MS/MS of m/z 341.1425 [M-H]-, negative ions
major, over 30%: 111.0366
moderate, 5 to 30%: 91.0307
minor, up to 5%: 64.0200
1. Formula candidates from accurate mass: C12H25Cl2FN6 (-1.2 ppm), C18H19FN4O2 (+1.7 ppm), C14H24F2O7 (+2.2 ppm), C13H20ClFN8 (+4.2 ppm), C11H24FN4O5P (+8.6 ppm); 55 CHNOPSFCl formulas within 10 ppm
2. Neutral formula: C18H19FN4O2
3. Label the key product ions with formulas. 111.0366 C5H4FN2-; 91.0307 C5H3N2-
4. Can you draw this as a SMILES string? O=C(NCC1CC(=O)N(Cc2ccccc2)C1)Nc1ccncc1F
5. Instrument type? Bruker timsTOF Pro 2
6. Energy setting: 60 eV
7. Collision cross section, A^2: 182.8
